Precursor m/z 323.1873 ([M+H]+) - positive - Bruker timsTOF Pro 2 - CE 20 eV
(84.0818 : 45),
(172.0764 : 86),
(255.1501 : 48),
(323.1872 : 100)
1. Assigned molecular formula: C19H22N4O
2. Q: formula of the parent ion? C19H23N4O+
3. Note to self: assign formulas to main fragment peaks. 255.1501 C16H19N2O+, 172.0764 C11H10NO+, 84.0818 C5H10N+
4. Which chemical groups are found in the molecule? amide, benzene ring, indole, piperidine, imidazole
5. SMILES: CCc1cccc2c(C(=O)N3CCCC(n4ccnc4)C3)c[nH]c12
